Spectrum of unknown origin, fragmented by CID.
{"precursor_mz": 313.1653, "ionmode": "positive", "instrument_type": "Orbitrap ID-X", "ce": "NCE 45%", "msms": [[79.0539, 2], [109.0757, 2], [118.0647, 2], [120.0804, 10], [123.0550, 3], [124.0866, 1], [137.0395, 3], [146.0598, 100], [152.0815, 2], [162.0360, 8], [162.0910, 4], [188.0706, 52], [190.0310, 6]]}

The [M+H]+ assignment implies a neutral mass of 313.1653 - 1.0073 = 312.1580 Da.
Searched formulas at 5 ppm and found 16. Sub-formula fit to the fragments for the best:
C12H21ClN8 +0.8 ppm, 64%
C17H20N4O2 -1.9 ppm, 91%
C8H22FN8O2P -2.3 ppm, 83%
C10H17FN10O +3.0 ppm, 66%
The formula C17H20N4O2 best accounts for the observed fragments, at -1.9 ppm and RDBE 10.
Sub-formulas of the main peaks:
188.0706 C11H10NO2+, loss of C6H11N3
162.0910 C10H12NO+, loss of C7H9N3O
146.0598 C9H8NO+, loss of C8H13N3O
120.0804 C8H10N+, loss of C9H11N3O2
Substructure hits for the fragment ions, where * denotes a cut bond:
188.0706 *C(=O)c1ccc2c(c1)CCN2C(C)=O
162.0910 *c1ccc2c(c1)CCN2C(C)=O
120.0804 *c1ccc2c(c1)CCN2*
The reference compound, CCc1nn(C)cc1NC(=O)c1ccc2c(c1)CCN2C(C)=O, has the formula C17H20N4O2.
